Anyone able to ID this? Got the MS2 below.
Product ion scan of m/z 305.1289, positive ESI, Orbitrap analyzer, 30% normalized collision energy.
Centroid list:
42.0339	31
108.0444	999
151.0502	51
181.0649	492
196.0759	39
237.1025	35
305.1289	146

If [M+H]+ is correct, the neutral compound is 305.1289 - 1.0073 = 304.1216 Da.
Of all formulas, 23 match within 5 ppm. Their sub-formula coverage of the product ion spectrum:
C10H18FN6O2P +1.1 ppm, 100%
C19H16N2O2 +1.5 ppm, 100%
C16H17FN2O3 -2.3 ppm, 98%
C9H14F2N8O2 +2.8 ppm, 100%
Coverage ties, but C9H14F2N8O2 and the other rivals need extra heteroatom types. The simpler C19H16N2O2 is right (+1.5 ppm; RDBE 13).
Fragment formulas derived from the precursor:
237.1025 C15H13N2O+, loss of C4H4O
196.0759 C13H10NO+, loss of C6H7NO
181.0649 C13H9O+, loss of C6H8N2O
151.0502 C7H7N2O2+, loss of C12H10
108.0444 C6H6NO+, loss of C13H11NO
42.0339 C2H4N+, loss of C17H13NO2
Possible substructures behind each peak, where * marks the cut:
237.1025 *C(C)=NNC(=O)c1ccc(-c2ccccc2)cc1
196.0759 *NC(=O)c1ccc(-c2ccccc2)cc1
181.0649 *C(=O)c1ccc(-c2ccccc2)cc1
151.0502 *C(=O)NN=C(C)c1ccco1
Final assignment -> N'-[1-(2-furyl)ethylidene][1,1'-biphenyl]-4-carbohydrazide, C19H16N2O2, CC(=NNC(=O)c1ccc(-c2ccccc2)cc1)c1ccco1
Mirror-image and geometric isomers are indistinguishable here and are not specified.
